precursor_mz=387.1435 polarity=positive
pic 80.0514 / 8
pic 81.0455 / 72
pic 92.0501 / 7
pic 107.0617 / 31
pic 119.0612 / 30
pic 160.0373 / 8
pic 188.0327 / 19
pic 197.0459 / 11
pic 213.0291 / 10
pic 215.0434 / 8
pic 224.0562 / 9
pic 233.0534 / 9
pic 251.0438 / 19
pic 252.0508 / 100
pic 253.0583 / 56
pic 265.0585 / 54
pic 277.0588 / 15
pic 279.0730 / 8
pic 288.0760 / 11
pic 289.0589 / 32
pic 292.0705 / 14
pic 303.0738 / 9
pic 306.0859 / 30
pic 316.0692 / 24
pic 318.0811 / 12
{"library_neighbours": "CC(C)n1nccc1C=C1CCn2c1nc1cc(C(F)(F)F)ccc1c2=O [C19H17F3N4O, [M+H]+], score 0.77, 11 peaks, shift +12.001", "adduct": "[M+H]+", "formula": "C20H17F3N4O", "fragments": "265.0585 C13H8F3N2O+; 253.0583 C12H8F3N2O+; 252.0508 C12H7F3N2O+", "rdbe": "13", "smiles": "FC(F)(F)c1ccc2c(=O)n3c(nc2c1)C(=Cc1ccnn1C1CCC1)CC3", "instrument": "Bruker timsTOF Pro 2", "collision_energy": "60 eV", "ccs": "196.5"}
